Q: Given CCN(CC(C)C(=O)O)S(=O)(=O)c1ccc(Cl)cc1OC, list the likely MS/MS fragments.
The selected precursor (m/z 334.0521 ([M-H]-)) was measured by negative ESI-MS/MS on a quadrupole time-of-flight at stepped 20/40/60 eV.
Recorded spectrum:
| m/z | rel. int. | ion |
|---|---|---|
| 141.9828 | 2 |  |
| 174.9626 | 7 | C6H4ClO2S- |
| 180.0126 | 4 | C8H6NO2S- |
| 215.9891 | 9 | C8H7ClNO2S- |
| 248.0157 | 100 | C9H11ClNO3S- |
Collision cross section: 179.2
